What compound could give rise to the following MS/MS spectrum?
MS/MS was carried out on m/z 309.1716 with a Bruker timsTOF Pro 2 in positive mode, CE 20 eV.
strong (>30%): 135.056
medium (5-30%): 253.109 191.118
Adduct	[M+H]+
Precursor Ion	C18H21N4O+
Fragments	253.109 C14H13N4O+, 191.118 C11H15N2O+, 135.056 C7H7N2O+
Formula	C18H20N4O
Groups	amide; nitrile; benzene ring; pyrazole
Smiles	C(#N)c1ccccc1NC(=O)c1cc(C2CC2)n(C(C)(C)C)n1
